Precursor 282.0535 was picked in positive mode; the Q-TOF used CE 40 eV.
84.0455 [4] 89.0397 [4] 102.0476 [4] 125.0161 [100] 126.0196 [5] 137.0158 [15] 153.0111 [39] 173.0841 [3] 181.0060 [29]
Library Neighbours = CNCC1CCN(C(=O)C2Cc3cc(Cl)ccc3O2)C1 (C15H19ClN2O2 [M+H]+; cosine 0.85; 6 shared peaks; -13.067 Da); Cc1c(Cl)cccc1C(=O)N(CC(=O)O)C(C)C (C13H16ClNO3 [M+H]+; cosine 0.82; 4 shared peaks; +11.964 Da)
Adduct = [M+H]+
Candidate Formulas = C10H13ClFNO5 (-1.4 ppm), C13H12ClNO4 (+2.6 ppm), C6H14F2NO7P (-4.9 ppm); 45 CHNOPSFCl formulas within 10 ppm
Formula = C13H12ClNO4
Fragments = 181.0060 C9H6ClO2+, 153.0111 C8H6ClO+, 137.0158 C8H6Cl+, 125.0161 C7H6Cl+, 102.0476 C8H6+, 89.0397 C7H5+, 84.0455 C4H6NO+
Diagnostic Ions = 125.0161 = chlorobenzyl
Groups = carboxylic acid; amide; benzene ring; aryl chloride
Smiles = O=C(NC1(C(=O)O)CC1)C1Cc2cc(Cl)ccc2O1
Name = 1-(5-chloro-2,3-dihydro-1-benzofuran-2-amido)cyclopropane-1-carboxylic acid
